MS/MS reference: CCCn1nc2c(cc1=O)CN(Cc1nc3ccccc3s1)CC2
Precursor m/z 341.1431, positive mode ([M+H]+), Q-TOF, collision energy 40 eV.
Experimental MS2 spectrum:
- WEAK [≤ 5 %]: 122.072 / 164.119 / 177.103
- MEDIUM [5–30 %]: 148.022 / 150.038 / 150.067 / 164.083 / 192.114
- STRONG [> 30 %]: 193.122 / 206.130
Collision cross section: 189.4
